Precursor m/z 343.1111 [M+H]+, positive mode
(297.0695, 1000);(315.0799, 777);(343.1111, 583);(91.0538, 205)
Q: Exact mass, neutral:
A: 342.1038
Q: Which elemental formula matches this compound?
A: C18H18N2O3S
Q: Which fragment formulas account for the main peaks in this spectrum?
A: 315.0799 C16H15N2O3S+, 297.0695 C16H13N2O2S+, 91.0538 C7H7+
Q: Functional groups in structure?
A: ester; benzene ring; thiophene; pyrimidine
Q: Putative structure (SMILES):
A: CCOC(=O)c1sc(C)c2c(=O)n(Cc3ccccc3)c(C)nc12
Q: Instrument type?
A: Orbitrap ID-X
Q: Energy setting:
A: 20% (normalized)
